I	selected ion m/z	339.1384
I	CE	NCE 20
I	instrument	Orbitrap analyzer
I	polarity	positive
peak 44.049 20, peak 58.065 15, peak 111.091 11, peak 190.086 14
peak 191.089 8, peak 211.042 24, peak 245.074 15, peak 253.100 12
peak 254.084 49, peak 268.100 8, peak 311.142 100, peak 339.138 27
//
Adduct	[M+H]+
Formula	C16H22N2O4S
Smiles	CC(C)S(=O)(=O)c1cccc(C(=O)N2CCNC(=O)C2(C)C)c1
